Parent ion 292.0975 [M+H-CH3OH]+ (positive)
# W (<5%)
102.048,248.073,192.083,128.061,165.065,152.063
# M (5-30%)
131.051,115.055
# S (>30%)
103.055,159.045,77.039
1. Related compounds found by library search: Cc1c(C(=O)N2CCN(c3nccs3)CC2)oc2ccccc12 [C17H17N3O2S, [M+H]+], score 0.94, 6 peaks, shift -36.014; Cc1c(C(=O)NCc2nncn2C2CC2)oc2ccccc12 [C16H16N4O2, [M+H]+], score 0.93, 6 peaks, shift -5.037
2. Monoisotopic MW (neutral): 323.1158
3. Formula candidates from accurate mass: C16H18FNO5 (-1.4 ppm), C19H17NO4 (+2.1 ppm), C11H22ClN5O2S (-5.7 ppm), C14H17F4NO3 (+6.1 ppm); 51 CHNOPSFCl formulas within 10 ppm
4. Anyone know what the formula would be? C19H17NO4
5. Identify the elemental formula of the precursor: C18H14NO3+
6. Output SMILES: COC(=O)c1ccc(C)c(NC(=O)c2oc3ccccc3c2C)c1
7. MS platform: Bruker timsTOF Pro 2
8. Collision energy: 60 eV
9. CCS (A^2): 169.6
